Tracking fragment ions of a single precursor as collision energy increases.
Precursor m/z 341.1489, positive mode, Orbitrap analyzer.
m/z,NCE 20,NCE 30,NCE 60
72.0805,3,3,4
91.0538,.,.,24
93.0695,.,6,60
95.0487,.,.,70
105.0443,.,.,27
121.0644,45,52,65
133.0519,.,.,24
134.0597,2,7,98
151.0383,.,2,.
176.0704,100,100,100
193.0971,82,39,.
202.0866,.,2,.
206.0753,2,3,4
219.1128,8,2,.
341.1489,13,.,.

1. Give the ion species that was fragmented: [M+H]+
2. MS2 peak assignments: 193.0971 C10H13N2O2+; 176.0704 C10H10NO2+; 134.0597 C8H8NO+; 133.0519 C8H7NO+; 121.0644 C8H9O+; 95.0487 C6H7O+; 93.0695 C7H9+; 91.0538 C7H7+
3. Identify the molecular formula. C19H20N2O4
4. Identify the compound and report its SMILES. c1ccccc1OC(C)C(=O)NCc1ccc(-c2c(C)noc2C)o1
